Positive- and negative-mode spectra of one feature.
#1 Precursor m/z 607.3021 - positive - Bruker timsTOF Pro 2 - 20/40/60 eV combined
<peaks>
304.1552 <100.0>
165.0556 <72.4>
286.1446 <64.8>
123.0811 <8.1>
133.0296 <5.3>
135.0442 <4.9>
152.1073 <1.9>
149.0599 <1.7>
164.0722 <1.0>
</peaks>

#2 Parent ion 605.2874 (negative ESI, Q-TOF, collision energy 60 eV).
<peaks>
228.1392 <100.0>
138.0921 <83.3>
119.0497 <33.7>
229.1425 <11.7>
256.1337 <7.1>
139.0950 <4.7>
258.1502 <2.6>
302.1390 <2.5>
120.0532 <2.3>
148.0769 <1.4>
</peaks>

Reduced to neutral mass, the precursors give 303.1474 from 607.3021 as [2M+H]+, 303.1473 from 605.2874 as [2M-H]-.
1. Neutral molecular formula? C17H21NO4
2. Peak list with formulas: from the [2M-H]- precursor, 256.1337 C16H18NO2-, 228.1392 C15H18NO-, 138.0921 C8H12NO-, 119.0497 C8H7O-
3. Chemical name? 5-[({bicyclo[4.1.0]heptan-7-yl}formamido)methyl]-2-methoxybenzoic acid
4. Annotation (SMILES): COc1ccc(CNC(=O)C2C3CCCCC32)cc1C(=O)O
